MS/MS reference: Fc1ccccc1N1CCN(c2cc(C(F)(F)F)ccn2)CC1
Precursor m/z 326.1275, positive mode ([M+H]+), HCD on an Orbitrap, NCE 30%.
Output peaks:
138.071 10 C8H9FN+
189.063 100 C8H8F3N2+
215.079 13 C10H10F3N2+
326.128 13 C16H16F4N3+
